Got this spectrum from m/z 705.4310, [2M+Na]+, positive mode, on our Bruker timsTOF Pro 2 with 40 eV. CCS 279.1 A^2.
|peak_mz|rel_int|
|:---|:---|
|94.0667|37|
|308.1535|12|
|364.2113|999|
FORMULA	C19H27N5O
SMILES	CN1CCN(C(=O)c2ncn(C(C)(C)C)n2)CC1Cc1ccccc1
